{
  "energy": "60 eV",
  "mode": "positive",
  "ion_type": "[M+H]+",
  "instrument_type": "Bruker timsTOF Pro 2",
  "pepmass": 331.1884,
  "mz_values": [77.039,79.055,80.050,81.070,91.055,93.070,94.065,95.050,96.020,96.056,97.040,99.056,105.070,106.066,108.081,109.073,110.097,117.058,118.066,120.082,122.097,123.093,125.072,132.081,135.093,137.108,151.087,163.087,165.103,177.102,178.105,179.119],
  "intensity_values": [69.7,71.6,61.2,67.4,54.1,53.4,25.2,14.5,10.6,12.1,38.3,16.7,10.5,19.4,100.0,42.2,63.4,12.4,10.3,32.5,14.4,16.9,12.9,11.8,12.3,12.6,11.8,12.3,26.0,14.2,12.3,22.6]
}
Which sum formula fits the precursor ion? C16H23N6O2+. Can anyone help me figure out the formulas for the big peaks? 120.082 C8H10N+, 110.097 C7H12N+, 108.081 C7H10N+, 97.040 C4H5N2O+, 93.070 C7H9+, 91.055 C7H7+, 81.070 C6H9+, 79.055 C6H7+. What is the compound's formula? C16H22N6O2. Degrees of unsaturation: 9. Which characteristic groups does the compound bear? amide, pyrrolidine. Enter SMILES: CCc1nnc(C23CCCC2CN(C(=O)c2cnnn2CC)C3)o1.
